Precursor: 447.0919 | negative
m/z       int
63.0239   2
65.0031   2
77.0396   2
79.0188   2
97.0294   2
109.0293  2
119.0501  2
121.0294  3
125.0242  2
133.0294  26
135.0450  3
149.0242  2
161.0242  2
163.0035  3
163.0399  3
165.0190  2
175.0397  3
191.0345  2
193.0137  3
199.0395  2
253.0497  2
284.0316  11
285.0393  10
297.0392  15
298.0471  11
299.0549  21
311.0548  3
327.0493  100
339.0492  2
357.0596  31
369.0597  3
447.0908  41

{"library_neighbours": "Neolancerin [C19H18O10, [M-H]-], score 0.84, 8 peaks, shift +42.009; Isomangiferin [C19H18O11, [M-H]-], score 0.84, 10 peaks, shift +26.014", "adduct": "[M-H]-", "candidate_formulas": "C18H17F5N4O2S (-0.1 ppm), C12H25ClF3N2O8P (+0.6 ppm), C16H25N4O5PS2 (-2.7 ppm), C15H24ClF6O4P (-2.9 ppm), C21H20O11 (-3.1 ppm); 175 CHNOPSFCl formulas within 5 ppm", "formula": "C21H20O11", "fragments": "357.0596 C18H13O8-; 327.0493 C17H11O7-; 299.0549 C16H11O6-; 298.0471 C16H10O6-; 297.0392 C16H9O6-; 285.0393 C15H9O6-; 284.0316 C15H8O6-; 133.0294 C8H5O2-", "neutral_losses": "C6H10O5 (an anhydrohexose) to 285.0393", "class": "Flavonoids / Flavonoid glycosides", "groups": "phenol, alcohol, benzene ring", "name": "Orientin", "smiles": "O=c1cc(-c2ccc(O)c(O)c2)oc2c(C3OC(CO)C(O)C(O)C3O)c(O)cc(O)c12", "reported_from": "Passiflora incarnata, Vitex polygama and others", "instrument": "Orbitrap ID-X, MSn scans merged into one pseudo-MS2", "collision_energy": "merged NCE 20/30/40/60"}
